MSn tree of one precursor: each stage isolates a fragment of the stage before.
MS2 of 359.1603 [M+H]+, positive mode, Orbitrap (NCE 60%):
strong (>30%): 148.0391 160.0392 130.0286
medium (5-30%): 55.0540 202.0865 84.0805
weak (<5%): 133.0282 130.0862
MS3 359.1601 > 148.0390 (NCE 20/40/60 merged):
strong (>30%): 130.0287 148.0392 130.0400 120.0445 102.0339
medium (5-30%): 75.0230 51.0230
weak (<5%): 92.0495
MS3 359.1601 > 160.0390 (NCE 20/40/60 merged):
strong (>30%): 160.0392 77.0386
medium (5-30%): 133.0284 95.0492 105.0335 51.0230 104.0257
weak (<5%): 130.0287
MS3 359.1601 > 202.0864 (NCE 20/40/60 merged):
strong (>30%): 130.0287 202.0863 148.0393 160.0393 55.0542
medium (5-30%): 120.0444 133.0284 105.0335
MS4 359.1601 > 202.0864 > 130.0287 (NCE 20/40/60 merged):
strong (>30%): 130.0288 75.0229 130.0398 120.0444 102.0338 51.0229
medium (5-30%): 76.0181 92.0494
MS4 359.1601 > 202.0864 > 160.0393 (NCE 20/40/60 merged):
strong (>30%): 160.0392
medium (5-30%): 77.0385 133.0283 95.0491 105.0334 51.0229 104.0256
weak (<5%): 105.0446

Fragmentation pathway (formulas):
C19H23N2O5+ -(C11H17NO3)-> C8H6NO2+
C19H23N2O5+ -(C10H17NO3)-> C9H6NO2+
C19H23N2O5+ -(C7H11NO3)-> C12H12NO2+ -(C4H8O)-> C8H4NO+
C19H23N2O5+ -(C7H11NO3)-> C12H12NO2+ -(C3H6)-> C9H6NO2+
Question: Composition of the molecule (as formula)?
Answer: C19H22N2O5
Question: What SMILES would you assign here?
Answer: N1(C(=O)C(C(C)C)N2C(=O)c3ccccc3C2=O)CCC(C)(C(=O)O)C1
